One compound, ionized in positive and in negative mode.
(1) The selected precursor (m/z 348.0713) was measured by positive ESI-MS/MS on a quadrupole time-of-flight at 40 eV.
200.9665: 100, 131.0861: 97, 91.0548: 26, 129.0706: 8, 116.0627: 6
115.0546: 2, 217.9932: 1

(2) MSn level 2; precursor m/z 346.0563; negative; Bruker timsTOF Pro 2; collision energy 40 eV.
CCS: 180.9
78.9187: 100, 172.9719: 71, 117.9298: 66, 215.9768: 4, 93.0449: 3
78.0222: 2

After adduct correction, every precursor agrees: 347.0640 from 348.0713 as [M+H]+, 347.0636 from 346.0563 as [M-H]-.
Formula: C16H18BrN3O
Fragments: from the [M-H]- precursor, 215.9768 C6H7BrN3O-; 172.9719 C5H6BrN2-; 93.0449 C5H5N2-; 78.9187 Br-
Smiles: C1Cc2ccccc2CC1NC(=O)c1[nH]nc(CC)c1Br
